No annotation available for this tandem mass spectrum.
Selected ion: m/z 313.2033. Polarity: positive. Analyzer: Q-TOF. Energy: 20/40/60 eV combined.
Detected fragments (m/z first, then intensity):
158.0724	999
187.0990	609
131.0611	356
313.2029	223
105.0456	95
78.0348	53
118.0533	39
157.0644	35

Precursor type [M+H]+; M(neutral) = 313.2033 - 1.0073 = 312.1960 Da.
At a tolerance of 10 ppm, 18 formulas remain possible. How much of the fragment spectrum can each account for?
C18H24N4O +3.2 ppm, 100%
C8H22F2N10O +4.5 ppm, 30%
C17H28O5 +7.5 ppm, 28%
C11H21FN10 +8.2 ppm, 26%
C15H30F2O2S +8.2 ppm, 28%
best_formula=C18H24N4O ppm_error=+3.2 rdbe=9
Annotated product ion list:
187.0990 C10H11N4+, loss of C8H14O
158.0724 C9H8N3+, loss of C9H17NO
131.0611 C8H7N2+, loss of C10H18N2O
118.0533 C7H6N2+, loss of C11H19N2O
78.0348 C5H4N+, loss of C13H21N3O
Portions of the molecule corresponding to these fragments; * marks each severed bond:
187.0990 *CNCc1ccnn1-c1ccccn1
158.0724 *Cc1ccnn1-c1ccccn1
78.0348 *c1ccccn1
Identified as CC1(CNCc2ccnn2-c2ccccn2)CCOC1C1CC1 (molecular formula C18H24N4O).
